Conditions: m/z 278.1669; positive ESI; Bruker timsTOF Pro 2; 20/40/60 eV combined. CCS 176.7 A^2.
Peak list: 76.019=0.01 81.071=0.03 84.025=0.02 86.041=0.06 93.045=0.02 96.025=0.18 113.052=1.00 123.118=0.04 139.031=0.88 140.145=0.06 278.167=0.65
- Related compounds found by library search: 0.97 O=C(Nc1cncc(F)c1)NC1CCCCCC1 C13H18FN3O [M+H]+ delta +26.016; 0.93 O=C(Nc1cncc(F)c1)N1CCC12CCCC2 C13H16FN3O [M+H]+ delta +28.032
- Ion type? [M+H]+
- Neutral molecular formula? C15H20FN3O
- What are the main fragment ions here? 139.031 C6H4FN2O+, 113.052 C5H6FN2+, 96.025 C5H3FN+
- What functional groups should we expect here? urea; pyridine; aryl fluoride
- Which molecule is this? rac-1-[(1R,3S)-3-cyclopropylcyclohexyl]-3-(5-fluoropyridin-3-yl)urea
- Structural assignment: O=C(Nc1cncc(F)c1)NC1CCCC(C2CC2)C1
